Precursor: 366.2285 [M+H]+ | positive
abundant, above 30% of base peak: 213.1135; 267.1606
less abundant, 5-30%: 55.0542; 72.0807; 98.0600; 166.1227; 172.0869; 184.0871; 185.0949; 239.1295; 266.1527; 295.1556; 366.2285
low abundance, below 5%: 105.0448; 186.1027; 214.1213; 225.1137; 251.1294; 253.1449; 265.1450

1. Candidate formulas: C21H27N5O (-0.9 ppm), C13H29ClFN9 (-1.7 ppm), C18H33F2NO2S (+3.3 ppm); 11 CHNOPSFCl formulas within 5 ppm
2. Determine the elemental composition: C21H27N5O
3. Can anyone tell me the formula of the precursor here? C21H28N5O+
4. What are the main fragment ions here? 295.1556 C17H19N4O+; 267.1606 C16H19N4+; 239.1295 C14H15N4+; 213.1135 C12H13N4+; 184.0871 C11H10N3+; 166.1227 C10H16NO+; 98.0600 C5H8NO+; 72.0807 C4H10N+
5. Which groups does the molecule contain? amide; pyridine; piperidine; pyrrolidine; pyrimidine
6. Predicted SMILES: CCc1cc(N2CCC(C(=O)N3CCCC3)CC2)nc(-c2ccccn2)n1
7. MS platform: Orbitrap ID-X
8. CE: NCE 60%
